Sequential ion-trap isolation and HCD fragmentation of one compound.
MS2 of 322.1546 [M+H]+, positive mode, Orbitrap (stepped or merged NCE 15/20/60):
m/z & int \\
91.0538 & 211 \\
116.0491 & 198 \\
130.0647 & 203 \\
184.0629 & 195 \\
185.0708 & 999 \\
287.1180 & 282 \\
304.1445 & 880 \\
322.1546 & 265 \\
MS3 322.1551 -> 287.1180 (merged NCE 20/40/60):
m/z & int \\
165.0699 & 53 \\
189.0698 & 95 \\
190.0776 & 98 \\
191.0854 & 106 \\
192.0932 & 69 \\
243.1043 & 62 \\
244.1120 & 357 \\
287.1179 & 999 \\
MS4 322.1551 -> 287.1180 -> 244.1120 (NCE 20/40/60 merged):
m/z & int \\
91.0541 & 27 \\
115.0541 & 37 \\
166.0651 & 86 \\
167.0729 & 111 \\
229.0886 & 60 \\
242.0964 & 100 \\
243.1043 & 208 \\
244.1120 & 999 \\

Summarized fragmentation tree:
C19H20N3O2+ -(H5NO)-> C19H15N2O+ -(CHNO)-> C18H14N+
{"formula": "C19H19N3O2", "smiles": "OC(CNCc1cccc(Oc2ncccn2)c1)c1ccccc1"}
